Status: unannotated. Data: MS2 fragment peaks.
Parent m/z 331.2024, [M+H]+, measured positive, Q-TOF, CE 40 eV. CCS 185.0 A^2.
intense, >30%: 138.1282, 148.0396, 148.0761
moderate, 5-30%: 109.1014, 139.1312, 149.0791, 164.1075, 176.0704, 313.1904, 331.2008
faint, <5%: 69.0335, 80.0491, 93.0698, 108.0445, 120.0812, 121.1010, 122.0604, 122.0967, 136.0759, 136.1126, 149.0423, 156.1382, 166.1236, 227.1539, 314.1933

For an [M+H]+ ion, the uncharged species has mass 331.2024 - 1.0073 = 330.1951 Da.
Considering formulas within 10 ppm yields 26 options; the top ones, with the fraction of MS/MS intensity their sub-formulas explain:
C12H26N8OS +0.3 ppm, 87%
C19H26N2O3 +2.4 ppm, 91%
C13H27N6O2P +5.5 ppm, 82%
C12H23FN8O2 +7.0 ppm, 79%
Formula C19H26N2O3 matches the most product ion signal (+2.4 ppm, 8 rings plus double bonds).
With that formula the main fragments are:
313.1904 C19H25N2O2+, loss of water (H2O)
227.1539 C15H19N2+, loss of C4H8O3
176.0704 C10H10NO2+, loss of C9H17NO
164.1075 C10H14NO+, loss of C9H13NO2
148.0761 C9H10NO+, loss of C10H17NO2
148.0396 C8H6NO2+, loss of C11H21NO
138.1282 C9H16N+, loss of C10H11NO3
122.0967 C8H12N+, loss of C11H15NO3
109.1014 C8H13+, loss of C11H14N2O3
Confirmed: O=C(C1CCOC1c1ccncc1)N1CCC2(O)CCCCC2C1 (C19H26N2O3).
